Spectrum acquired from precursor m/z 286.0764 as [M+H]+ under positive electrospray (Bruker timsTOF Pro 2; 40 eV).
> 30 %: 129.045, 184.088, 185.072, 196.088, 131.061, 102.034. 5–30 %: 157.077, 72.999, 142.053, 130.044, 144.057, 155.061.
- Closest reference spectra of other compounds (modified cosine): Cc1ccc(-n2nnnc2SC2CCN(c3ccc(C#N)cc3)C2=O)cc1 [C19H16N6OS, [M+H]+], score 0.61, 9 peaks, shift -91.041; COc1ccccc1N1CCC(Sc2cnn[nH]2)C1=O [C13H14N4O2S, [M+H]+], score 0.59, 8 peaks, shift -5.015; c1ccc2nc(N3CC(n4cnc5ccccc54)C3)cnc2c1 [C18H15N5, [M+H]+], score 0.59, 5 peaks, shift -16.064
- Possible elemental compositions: C10H12FN5O2S (-1.6 ppm), C7H10F3N5O4 (+2.2 ppm), C13H11N5OS (+2.4 ppm), C9H16FNO6S (+3.1 ppm), C11H13FN3O3P (+4.4 ppm); 34 CHNOPSFCl formulas within 10 ppm
- What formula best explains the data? C13H11N5OS
- Key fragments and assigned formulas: 185.072 C11H9N2O+; 131.061 C8H7N2+; 129.045 C8H5N2+
- Double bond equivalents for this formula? 11
- functional_groups: lactam, nitrile, thioether, benzene ring
- Output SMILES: C(#N)c1ccc(N2CCC(Sc3cnn[nH]3)C2=O)cc1
